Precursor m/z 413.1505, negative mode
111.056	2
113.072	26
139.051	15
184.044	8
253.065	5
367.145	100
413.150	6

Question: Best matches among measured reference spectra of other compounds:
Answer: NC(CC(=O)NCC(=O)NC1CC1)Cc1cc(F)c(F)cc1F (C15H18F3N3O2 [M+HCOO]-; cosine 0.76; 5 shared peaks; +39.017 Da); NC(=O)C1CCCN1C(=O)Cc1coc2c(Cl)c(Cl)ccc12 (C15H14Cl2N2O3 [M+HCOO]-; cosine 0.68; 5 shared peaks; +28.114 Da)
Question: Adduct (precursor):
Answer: [M+HCOO]-
Question: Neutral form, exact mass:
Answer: 368.1518
Question: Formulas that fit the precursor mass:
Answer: C16H30ClO5P (+1.0 ppm), C16H24N4O4S (+1.3 ppm), C18H26Cl2N4 (-3.1 ppm), C15H28O8S (+4.9 ppm), C16H29FO4S2 (+8.6 ppm); 81 CHNOPSFCl formulas within 10 ppm
Question: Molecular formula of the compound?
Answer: C16H24N4O4S
Question: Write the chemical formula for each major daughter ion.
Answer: 367.145 C16H23N4O4S-; 253.065 C11H13N2O3S-; 184.044 C8H10NO2S-; 139.051 C6H7N2O2-; 113.072 C5H9N2O-
Question: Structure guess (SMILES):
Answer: CC(NC(=O)NCC1CCC(=O)N1)c1ccc(S(=O)(=O)N(C)C)cc1
Question: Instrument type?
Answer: Bruker timsTOF Pro 2
Question: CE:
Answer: stepped 20/40/60 eV
Question: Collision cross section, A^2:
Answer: 193.8
